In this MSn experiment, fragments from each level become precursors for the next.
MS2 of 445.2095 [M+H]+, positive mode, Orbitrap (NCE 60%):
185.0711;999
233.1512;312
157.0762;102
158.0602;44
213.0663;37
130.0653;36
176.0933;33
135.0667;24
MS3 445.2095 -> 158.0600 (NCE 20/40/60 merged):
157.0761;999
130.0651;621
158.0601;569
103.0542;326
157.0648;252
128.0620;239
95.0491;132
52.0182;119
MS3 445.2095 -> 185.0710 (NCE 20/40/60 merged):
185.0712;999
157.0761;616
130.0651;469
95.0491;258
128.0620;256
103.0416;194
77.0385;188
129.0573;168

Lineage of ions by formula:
C23H25N8O2+ -(C12H16N6O)-> C11H9N2O+
Question: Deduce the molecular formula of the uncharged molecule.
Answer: C23H24N8O2
Question: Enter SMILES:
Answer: Cc1nnc2ccc(N3CCCN(C(=O)Cn4nc(-c5ccccc5)ccc4=O)CC3)nn12
